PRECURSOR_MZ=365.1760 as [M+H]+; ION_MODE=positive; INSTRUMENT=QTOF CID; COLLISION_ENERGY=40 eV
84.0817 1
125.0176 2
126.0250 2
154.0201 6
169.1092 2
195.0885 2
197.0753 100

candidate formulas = C16H30ClN2O3P (+1.3 ppm), C16H24N6O2S (+1.6 ppm), C17H26F2O6 (-2.8 ppm), C17H33O2PS2 (+7.6 ppm), C21H24N4S (-9.5 ppm); 71 CHNOPSFCl formulas within 10 ppm
formula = C16H24N6O2S
precursor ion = C16H25N6O2S+
fragments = 197.0753 C9H13N2OS+
smiles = Cc1nc(CC(C)C)c(NC(=O)N2CCC(n3cn[nH]c3=O)CC2)s1
